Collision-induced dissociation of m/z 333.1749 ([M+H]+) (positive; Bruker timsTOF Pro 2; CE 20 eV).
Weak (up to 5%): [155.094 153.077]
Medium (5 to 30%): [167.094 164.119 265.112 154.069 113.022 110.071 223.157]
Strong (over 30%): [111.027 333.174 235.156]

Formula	C17H24N4OS
Name	N-(1-cyclopentyl-1H-pyrazol-5-yl)-2-{methyl[(3-methylthiophen-2-yl)methyl]amino}acetamide
Smiles	N(C(=O)CN(C)Cc1sccc1C)c1ccnn1C1CCCC1
